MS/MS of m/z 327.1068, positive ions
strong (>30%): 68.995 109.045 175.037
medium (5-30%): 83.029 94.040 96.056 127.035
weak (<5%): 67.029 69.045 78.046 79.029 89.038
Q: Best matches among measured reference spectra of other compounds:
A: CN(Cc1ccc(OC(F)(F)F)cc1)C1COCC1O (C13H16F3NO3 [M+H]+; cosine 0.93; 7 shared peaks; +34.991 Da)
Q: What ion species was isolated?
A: [M+H]+
Q: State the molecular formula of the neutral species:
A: C14H13F3N4O2
Q: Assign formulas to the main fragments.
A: 175.037 C8H6F3O+, 127.035 C7H5F2+, 96.056 C4H6N3+, 94.040 C4H4N3+, 68.995 CF3+
Q: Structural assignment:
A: CN(Cc1ccc(OC(F)(F)F)cc1)C(=O)c1nccnc1N
Q: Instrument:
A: Bruker timsTOF Pro 2
Q: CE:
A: 60 eV
Q: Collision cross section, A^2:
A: 164.4
